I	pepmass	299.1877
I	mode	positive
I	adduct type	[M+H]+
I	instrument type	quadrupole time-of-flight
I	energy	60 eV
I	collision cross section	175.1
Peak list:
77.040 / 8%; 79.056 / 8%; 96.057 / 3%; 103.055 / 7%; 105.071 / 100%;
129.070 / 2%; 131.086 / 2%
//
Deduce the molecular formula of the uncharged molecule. C17H22N4O
Identify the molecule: 1-(3-methylphenyl)-N-[1-(1H-1,2,4-triazol-3-yl)ethyl]cyclopentane-1-carboxamide
Structure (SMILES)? c1ccc(C)cc1C1(C(=O)NC(C)c2nc[nH]n2)CCCC1
